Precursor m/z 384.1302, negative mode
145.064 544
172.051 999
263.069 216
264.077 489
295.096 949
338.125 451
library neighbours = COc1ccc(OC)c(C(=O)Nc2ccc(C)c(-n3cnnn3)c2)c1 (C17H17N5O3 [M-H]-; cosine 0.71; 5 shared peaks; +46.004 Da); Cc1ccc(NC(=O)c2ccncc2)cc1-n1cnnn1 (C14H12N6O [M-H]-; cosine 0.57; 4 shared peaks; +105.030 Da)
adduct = [M+HCOO]-
neutral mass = 339.1331
candidate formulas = C14H23F2NO4S (+1.2 ppm), C14H21ClF3N3O (-1.6 ppm), C15H19F2N5S (-2.7 ppm), C17H17N5O3 (-3.4 ppm), C11H22ClF4N3O2 (-4.9 ppm); 25 CHNOPSFCl formulas within 5 ppm
formula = C17H17N5O3
precursor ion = C18H18N5O5-
smiles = COc1cccc(C(=O)Nc2ccc(C)c(-n3cnnn3)c2)c1OC
instrument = Orbitrap ID-X
collision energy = NCE 30%
